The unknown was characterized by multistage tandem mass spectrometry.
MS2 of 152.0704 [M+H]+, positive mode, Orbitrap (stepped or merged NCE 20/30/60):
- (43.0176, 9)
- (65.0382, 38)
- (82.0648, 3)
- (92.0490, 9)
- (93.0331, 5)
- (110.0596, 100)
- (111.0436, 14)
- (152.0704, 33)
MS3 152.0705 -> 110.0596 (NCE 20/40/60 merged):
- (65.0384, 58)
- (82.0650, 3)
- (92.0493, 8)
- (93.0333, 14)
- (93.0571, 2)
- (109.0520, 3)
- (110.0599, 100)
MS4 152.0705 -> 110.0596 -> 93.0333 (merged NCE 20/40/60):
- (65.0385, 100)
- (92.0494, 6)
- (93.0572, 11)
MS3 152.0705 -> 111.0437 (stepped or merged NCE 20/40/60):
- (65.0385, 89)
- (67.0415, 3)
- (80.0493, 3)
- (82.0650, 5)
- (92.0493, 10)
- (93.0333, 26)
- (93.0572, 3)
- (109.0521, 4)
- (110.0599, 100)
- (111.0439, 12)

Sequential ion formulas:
C8H10NO2+ -(C2H2O)-> C6H8NO+ -(H3N)-> C6H5O+
C8H10NO2+ -(C2H3N)-> C6H7O2+
Molecular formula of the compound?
C8H9NO2
What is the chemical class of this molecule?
Benzenoids > Benzene and substituted derivatives
Identified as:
3-Acetamidophenol
Please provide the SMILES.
CC(=O)Nc1cccc(O)c1
Where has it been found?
Nicotiana tabacum
